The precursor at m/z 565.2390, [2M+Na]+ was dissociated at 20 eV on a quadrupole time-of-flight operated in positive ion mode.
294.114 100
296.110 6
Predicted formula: C13H21NO3S. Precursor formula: C26H42N2NaO6S2+. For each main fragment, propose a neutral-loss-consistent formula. 294.114 C13H21NNaO3S+. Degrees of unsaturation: 4.
